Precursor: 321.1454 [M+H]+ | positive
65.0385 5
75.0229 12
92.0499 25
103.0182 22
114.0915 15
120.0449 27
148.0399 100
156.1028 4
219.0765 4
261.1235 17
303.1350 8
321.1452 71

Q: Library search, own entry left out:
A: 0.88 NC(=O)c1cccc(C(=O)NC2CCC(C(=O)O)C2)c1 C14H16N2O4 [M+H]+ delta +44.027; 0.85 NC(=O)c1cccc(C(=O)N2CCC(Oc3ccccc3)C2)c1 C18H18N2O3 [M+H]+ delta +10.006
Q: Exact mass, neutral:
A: 320.1372
Q: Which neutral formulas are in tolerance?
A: C16H20N2O5 (+2.8 ppm), C11H20F4N2O4 (+6.9 ppm), C13H21F5O3 (-9.3 ppm); 45 CHNOPSFCl formulas within 10 ppm
Q: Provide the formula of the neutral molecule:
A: C16H20N2O5
Q: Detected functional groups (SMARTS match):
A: carboxylic acid, amide, benzene ring
Q: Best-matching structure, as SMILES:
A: NC(=O)c1cccc(C(=O)N(CCC(=O)O)CC2CCCO2)c1
Q: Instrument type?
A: Bruker timsTOF Pro 2
Q: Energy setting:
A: stepped 20/40/60 eV
Q: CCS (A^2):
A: 171.0
